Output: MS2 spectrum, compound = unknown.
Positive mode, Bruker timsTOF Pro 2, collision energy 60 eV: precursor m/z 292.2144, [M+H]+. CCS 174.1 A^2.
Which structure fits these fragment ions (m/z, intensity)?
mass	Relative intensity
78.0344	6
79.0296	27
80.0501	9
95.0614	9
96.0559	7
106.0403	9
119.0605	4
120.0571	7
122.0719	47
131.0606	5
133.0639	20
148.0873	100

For [M+H]+ the neutral molecule weighs 292.2144 - 1.0073 = 291.2071.
Mass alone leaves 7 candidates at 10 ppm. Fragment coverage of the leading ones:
C12H26FN5O2 +0.2 ppm, 6%
C13H30N3O2P -1.5 ppm, 3%
C14H30ClN3O -2.1 ppm, 3%
C15H25N5O +4.2 ppm, 100%
Taking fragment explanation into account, C15H25N5O ranks highest (+4.2 ppm; RDBE 6).
Interpretation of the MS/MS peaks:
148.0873 C8H10N3+, loss of C7H16N2O
122.0719 C6H8N3+, loss of C9H18N2O
106.0403 C5H4N3+, loss of C10H22N2O
95.0614 C5H7N2+, loss of C10H19N3O
79.0296 C4H3N2+, loss of C11H23N3O
Verdict: CC(C(=O)NC(C)(C)C)N1CCN(c2ncccn2)CC1 (formula C15H25N5O).
